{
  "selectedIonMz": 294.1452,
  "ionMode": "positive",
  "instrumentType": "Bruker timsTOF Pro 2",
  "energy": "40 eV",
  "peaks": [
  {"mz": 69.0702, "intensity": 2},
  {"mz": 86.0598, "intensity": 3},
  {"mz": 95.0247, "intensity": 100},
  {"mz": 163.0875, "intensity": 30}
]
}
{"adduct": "[M+H]+", "formula": "C14H19N3O4", "fragments": "163.0875 C9H11N2O+; 95.0247 C4H3N2O+; 86.0598 C4H8NO+", "smiles": "O=C(O)C1COCCN1C(=O)c1ccn(C2CCCC2)n1", "name": "4-(1-cyclopentyl-1H-pyrazole-3-carbonyl)morpholine-3-carboxylic acid"}
